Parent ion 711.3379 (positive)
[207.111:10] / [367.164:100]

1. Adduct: [2M+Na]+
2. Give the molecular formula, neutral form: C19H24N2O4
3. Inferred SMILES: c1cccc2c1C(NC(=O)C(C)NC(=O)C1CCCC1)CC2C(=O)O
4. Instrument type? Bruker timsTOF Pro 2
5. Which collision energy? 20/40/60 eV combined
6. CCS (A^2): 250.9
